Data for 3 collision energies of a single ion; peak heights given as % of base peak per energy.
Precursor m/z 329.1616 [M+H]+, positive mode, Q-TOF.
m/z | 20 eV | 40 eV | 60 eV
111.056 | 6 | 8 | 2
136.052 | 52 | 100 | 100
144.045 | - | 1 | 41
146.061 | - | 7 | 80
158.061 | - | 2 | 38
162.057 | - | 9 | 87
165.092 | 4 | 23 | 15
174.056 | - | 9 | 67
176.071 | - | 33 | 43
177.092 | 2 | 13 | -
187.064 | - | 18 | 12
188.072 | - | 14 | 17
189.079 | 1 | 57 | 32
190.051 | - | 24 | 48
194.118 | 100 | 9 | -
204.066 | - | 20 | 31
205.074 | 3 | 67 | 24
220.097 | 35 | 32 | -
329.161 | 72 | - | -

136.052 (C6H6N3O+) becomes the base peak at high energy, while 194.118 (C11H16NO2+) holds that role at low energy.
FRAGMENTS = 220.097 C12H14NO3+; 204.066 C11H10NO3+; 194.118 C11H16NO2+; 190.051 C10H8NO3+; 188.072 C11H10NO2+; 177.092 C11H13O2+; 176.071 C10H10NO2+; 174.056 C10H8NO2+
FORMULA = C17H20N4O3
SMILES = COc1cc2c(cc1OC)CN(C(=O)Nc1ccnc(C)n1)CC2
NAME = 6,7-dimethoxy-N-(2-methylpyrimidin-4-yl)-1,2,3,4-tetrahydroisoquinoline-2-carboxamide
